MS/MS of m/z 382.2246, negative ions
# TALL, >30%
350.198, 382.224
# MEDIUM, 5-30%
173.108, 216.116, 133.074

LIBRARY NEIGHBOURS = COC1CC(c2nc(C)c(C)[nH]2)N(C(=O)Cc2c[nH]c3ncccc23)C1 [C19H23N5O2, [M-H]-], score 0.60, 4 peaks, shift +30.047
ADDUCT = [M-H]-
CANDIDATE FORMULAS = C21H29N5O2 (-0.6 ppm), C16H29F4N5O (+2.7 ppm), C18H32F3NO4 (+9.2 ppm), C16H29N7O4 (+9.8 ppm); 34 CHNOPSFCl formulas within 10 ppm
FORMULA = C21H29N5O2
FRAGMENTS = 350.198 C20H24N5O-; 216.116 C12H14N3O-; 173.108 C11H13N2-
SMILES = COCCn1nccc1C12CCC(C1)C2C(=O)NCc1cnn2c1CCCC2
INSTRUMENT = Bruker timsTOF Pro 2
COLLISION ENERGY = 20 eV
CCS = 193.9
